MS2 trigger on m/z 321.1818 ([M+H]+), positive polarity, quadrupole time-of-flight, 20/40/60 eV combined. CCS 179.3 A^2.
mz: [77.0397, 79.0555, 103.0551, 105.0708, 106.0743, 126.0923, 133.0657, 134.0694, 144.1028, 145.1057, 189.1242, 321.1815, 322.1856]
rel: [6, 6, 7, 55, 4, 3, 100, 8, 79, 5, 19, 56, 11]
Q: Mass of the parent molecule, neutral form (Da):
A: 320.1736
Q: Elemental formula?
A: C17H24N2O4
Q: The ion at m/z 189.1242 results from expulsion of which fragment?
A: C9H8O
Q: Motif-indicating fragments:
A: 77.0397 = phenyl
Q: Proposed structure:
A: C(=O)(NC1CCOc2ccccc21)C(C)N1CC(O)CC1CO
